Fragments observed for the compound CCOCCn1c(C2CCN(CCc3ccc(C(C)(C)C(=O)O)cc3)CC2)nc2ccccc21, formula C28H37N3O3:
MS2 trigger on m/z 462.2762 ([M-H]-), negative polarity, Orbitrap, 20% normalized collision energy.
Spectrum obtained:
{226.1339 (34) (C14H16N3-), 346.2269 (55), 372.2427 (100) (C25H30N3-), 462.2744 (10) (C28H36N3O3-)}
